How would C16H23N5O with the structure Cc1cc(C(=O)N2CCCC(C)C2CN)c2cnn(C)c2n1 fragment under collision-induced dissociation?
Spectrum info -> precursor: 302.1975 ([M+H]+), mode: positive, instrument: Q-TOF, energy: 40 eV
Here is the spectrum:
83.0861:3,93.0704:3,95.0863:24,98.0970:3,112.1128:21,119.0610:4,146.0721:100,148.0876:2,160.0875:4,174.0668:78,191.0932:9,285.1718:50
Ion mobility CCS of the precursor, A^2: 180.4
